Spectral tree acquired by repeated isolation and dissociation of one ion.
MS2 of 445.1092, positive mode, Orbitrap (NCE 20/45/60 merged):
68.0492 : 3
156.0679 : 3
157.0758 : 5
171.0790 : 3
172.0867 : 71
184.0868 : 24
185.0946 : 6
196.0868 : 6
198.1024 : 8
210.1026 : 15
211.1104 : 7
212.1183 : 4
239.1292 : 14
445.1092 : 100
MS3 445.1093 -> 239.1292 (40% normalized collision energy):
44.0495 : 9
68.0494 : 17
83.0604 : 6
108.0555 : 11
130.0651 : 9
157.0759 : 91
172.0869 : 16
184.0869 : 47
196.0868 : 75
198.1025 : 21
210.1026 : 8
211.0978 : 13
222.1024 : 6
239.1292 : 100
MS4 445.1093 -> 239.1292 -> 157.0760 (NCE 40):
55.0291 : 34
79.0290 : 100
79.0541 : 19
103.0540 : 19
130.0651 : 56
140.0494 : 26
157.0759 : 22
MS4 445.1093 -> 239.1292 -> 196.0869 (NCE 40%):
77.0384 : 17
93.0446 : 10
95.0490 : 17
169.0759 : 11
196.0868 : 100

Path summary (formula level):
C21H22ClN4O3S+ -(C7H7ClO3S)-> C14H15N4+ -(C4H6N2)-> C10H9N2+
C21H22ClN4O3S+ -(C7H7ClO3S)-> C14H15N4+ -(C2H5N)-> C12H10N3+
Adduct: [M+H]+
Formula: C21H21ClN4O3S
Smiles: c1ccccc1-c1ccc(N2CCN(S(=O)(=O)c3cc(Cl)ccc3OC)CC2)nn1
